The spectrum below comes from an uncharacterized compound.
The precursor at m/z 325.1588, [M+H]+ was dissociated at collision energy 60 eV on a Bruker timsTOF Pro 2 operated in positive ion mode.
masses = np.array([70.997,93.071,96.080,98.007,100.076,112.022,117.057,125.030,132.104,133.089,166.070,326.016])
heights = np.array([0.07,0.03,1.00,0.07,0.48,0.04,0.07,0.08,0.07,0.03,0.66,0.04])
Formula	C16H24N2O3S
Smiles	COCC1COCCN1C(=O)Cc1csc(C2CCCC2)n1
